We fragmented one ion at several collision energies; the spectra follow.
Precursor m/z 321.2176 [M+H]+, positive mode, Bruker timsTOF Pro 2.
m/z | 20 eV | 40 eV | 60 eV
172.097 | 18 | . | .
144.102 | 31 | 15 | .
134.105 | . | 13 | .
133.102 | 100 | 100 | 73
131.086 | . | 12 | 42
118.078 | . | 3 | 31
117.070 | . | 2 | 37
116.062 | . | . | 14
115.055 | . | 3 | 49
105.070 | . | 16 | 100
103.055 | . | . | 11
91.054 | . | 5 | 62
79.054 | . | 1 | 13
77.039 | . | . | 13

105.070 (C8H9+) becomes the base peak at high energy, while 133.102 (C10H13+) holds that role at low energy.
Peak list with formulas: 172.097 C8H14NO3+; 144.102 C7H14NO2+; 133.102 C10H13+; 131.086 C10H11+; 118.078 C9H10+; 117.070 C9H9+; 116.062 C9H8+; 115.055 C9H7+
Identify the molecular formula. C18H28N2O3
Write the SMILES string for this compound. N(C(=O)C(NC(=O)COC)C(C)C)C(C)c1cc(C)ccc1C
Identify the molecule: (2S)-N-[1-(2,5-dimethylphenyl)ethyl]-2-(2-methoxyacetamido)-3-methylbutanamide
